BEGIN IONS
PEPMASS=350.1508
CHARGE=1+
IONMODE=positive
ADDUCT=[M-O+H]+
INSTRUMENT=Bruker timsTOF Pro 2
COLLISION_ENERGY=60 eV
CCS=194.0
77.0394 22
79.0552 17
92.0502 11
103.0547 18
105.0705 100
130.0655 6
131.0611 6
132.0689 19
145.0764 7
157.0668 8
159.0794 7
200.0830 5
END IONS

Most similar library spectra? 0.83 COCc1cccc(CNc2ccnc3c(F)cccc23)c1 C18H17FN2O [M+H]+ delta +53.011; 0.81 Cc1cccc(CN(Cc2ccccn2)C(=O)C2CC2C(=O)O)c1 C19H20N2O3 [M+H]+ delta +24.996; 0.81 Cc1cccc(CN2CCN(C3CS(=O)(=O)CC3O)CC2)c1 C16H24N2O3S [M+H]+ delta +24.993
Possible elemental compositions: C20H19N3O4 (+2.4 ppm), C10H20FN9O3S (-2.6 ppm), C20H19F4NO (-5.0 ppm), C14H28N3O2PS2 (+6.5 ppm), C9H25ClFN7O3S (-7.6 ppm); 84 CHNOPSFCl formulas within 10 ppm
Which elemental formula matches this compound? C20H19N3O4
What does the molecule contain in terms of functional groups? amide; benzene ring
Annotated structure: O=C(Nc1ccc(-c2noc(=O)[nH]2)cc1)C1(c2ccccc2)CCOCC1
